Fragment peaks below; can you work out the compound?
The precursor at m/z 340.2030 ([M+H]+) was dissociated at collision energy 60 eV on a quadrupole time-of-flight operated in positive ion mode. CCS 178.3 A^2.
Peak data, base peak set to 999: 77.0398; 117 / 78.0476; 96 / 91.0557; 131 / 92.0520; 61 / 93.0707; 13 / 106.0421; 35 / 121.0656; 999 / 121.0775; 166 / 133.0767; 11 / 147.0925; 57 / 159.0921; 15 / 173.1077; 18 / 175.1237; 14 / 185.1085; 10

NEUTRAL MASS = 339.1947
FORMULA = C20H25N3O2
GROUPS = amide, methoxy, benzene ring, pyridine, piperidine
SMILES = COc1ccc(CNC(=O)C2CCN(c3cc(C)ccn3)CC2)cc1
NAME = N-[(4-methoxyphenyl)methyl]-1-(4-methylpyridin-2-yl)piperidine-4-carboxamide
